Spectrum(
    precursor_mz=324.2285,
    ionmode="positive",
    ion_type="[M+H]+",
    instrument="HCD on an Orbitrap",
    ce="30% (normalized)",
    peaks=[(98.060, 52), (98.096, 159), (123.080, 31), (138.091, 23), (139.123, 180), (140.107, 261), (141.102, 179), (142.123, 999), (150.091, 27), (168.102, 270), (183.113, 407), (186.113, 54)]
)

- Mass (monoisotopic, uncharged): 323.2209
- Candidate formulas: C17H29N3O3 (+1.0 ppm), C10H29N9OS (-1.1 ppm), C14H30FN3O4 (-2.5 ppm), C12H30ClN7O (+3.7 ppm), C11H30N7O2P (+4.2 ppm); 8 CHNOPSFCl formulas within 5 ppm
- Assigned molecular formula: C17H29N3O3
- Peak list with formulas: 183.113 C9H15N2O2+, 168.102 C9H14NO2+, 142.123 C8H16NO+, 140.107 C8H14NO+, 139.123 C8H15N2+
- Best-matching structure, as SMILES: CC(=O)N1CCC(NC(=O)N2CCC(C3CCOC3)C2)C(C)C1
